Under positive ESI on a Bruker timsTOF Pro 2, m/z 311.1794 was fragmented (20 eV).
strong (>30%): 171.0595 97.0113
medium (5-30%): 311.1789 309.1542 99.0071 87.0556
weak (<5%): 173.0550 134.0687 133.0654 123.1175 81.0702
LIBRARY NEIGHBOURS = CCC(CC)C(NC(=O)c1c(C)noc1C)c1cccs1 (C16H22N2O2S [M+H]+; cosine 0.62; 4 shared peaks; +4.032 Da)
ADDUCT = [M+H]+
FORMULA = C16H26N2O2S
GROUPS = amide, alcohol, secondary amine, thiophene
SMILES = CC(CO)(NCC(=O)NCc1cccs1)C1CCCCC1
